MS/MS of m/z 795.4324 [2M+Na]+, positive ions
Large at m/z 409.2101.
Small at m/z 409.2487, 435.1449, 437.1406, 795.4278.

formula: C22H30N2O4
precursor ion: C44H60N4NaO8+
instrument: Bruker timsTOF Pro 2
collision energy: 20/40/60 eV combined
ccs: 278.4
